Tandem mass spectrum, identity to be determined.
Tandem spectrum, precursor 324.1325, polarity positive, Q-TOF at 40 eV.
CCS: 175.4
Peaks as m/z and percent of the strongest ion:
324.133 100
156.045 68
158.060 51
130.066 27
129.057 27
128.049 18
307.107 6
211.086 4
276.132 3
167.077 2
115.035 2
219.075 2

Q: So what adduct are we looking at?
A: [M+H]+
Q: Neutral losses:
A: H3N (ammonia) to 307.107
Q: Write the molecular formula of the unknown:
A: C16H16F3N3O
Q: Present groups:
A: amide; primary amine; benzene ring; pyridine; piperidine; trifluoromethyl
Q: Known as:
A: 1-(quinoline-6-carbonyl)-6-(trifluoromethyl)piperidin-3-amine
Q: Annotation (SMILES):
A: NC1CCC(C(F)(F)F)N(C(=O)c2ccc3ncccc3c2)C1
